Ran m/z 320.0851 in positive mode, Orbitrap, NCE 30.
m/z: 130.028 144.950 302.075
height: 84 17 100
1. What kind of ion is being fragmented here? [M+H]+
2. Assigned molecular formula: C18H13N3OS
3. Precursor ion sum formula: C18H14N3OS+
4. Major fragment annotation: 302.075 C18H12N3S+, 130.028 C8H4NO+
5. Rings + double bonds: 14
6. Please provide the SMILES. Cc1nc(-c2ccccc2NC(=O)c2cccc(C#N)c2)cs1
